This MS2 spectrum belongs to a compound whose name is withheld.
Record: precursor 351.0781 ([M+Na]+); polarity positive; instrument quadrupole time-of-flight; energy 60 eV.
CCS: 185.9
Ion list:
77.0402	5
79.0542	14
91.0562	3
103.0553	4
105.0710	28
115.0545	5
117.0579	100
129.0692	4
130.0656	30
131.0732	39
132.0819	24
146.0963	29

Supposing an [M+Na]+ ion, M works out to 351.0781 - 22.9892 = 328.0889 Da.
formula_candidates=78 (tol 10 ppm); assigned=C17H16N2O3S; error=+2.2 ppm; rdbe=11
Main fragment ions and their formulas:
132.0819 C9H10N+, loss of C8H6NNaO3S
131.0732 C9H9N+, loss of C8H7NNaO3S
130.0656 C9H8N+, loss of C8H8NNaO3S
117.0579 C8H7N+, loss of C9H9NNaO3S
105.0710 C8H9+, loss of C9H7N2NaO3S
Portions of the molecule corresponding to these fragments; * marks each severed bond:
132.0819 *N1CCc2cc(C)ccc21
131.0732 *N1CCc2cc(C)ccc21
130.0656 *N1CCc2cc(C)ccc21
117.0579 *c1ccc2c(c1)CCN2*
Assigned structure Cc1ccc2c(c1)CCN2S(=O)(=O)Cc1noc2ccccc12; molecular formula C17H16N2O3S.
